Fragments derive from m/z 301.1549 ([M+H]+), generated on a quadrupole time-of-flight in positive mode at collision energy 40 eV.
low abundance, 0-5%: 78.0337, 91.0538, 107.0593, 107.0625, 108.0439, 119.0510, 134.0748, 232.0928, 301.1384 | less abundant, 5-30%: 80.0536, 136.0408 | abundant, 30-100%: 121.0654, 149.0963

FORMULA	C17H20N2O3
GROUPS	amide; methoxy; benzene ring; pyridine
SMILES	CCC(NC(=O)Cn1ccccc1=O)c1ccc(OC)cc1
